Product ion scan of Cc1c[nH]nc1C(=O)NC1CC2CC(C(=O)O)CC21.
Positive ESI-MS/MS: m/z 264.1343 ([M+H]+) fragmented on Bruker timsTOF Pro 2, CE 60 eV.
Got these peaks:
77.0388 [64%] "C6H5+"; 78.0461 [3%] "C6H6+"; 81.0451 [2%] "C4H5N2+"; 91.0546 [55%] "C7H7+"; 93.0702 [13%] "C7H9+"; 109.0401 [100%] "C5H5N2O+"
CCS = 161.3
